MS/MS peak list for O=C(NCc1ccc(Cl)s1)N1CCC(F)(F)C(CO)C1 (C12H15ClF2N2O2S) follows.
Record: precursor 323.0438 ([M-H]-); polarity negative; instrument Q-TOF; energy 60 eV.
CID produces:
# ProductMz,Abundance
80.052,4
80.980,54
82.996,4
90.036,3
92.050,8
92.981,14
100.057,7
107.991,22
108.999,6
110.007,100
110.041,11
116.956,42
CCS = 166.8
